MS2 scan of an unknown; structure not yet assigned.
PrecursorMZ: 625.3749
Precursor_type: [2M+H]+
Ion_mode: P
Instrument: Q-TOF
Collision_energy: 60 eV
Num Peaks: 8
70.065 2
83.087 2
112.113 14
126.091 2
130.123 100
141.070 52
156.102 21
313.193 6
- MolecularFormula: C19H24N2O2
- Identify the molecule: 4-(hydroxymethyl)-4-methyl-N-[(naphthalen-2-yl)methyl]piperidine-1-carboxamide
- Inferred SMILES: CC1(CO)CCN(C(=O)NCc2ccc3ccccc3c2)CC1
